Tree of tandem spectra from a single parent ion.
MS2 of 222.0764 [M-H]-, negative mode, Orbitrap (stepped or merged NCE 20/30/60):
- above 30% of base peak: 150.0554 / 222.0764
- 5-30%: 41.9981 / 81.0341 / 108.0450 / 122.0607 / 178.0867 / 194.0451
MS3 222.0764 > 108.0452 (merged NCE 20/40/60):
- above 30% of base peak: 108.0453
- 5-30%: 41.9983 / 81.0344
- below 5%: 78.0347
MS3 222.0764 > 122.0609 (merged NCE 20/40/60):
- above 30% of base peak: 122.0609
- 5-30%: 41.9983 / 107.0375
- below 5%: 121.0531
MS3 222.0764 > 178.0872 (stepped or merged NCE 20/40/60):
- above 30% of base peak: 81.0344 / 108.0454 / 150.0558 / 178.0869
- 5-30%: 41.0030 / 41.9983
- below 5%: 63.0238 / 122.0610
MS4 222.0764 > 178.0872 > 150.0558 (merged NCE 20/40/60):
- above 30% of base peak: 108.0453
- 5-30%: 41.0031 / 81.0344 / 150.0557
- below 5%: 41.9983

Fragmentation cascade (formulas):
C11H12NO4- -(C5H6O3)-> C6H6NO-
C11H12NO4- -(C4H4O3)-> C7H8NO-
C11H12NO4- -(CO2)-> C10H12NO2- -(C2H4)-> C8H8NO2-
Formula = C11H13NO4
Smiles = Cc1occc1C(=O)NC1(C(=O)O)CCC1
